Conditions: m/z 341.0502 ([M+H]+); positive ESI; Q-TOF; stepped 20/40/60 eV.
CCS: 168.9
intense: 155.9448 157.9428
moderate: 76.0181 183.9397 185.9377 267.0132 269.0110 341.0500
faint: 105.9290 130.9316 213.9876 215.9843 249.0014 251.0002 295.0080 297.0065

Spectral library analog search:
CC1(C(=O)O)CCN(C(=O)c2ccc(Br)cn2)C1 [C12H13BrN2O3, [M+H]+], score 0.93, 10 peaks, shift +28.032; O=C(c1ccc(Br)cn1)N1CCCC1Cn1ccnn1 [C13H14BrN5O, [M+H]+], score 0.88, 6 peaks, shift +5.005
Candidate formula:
C14H17BrN2O3
Substructures:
ester; amide; pyridine; aryl bromide
In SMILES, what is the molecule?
CCOC(=O)C(C)N(C(=O)c1ccc(Br)cn1)C1CC1
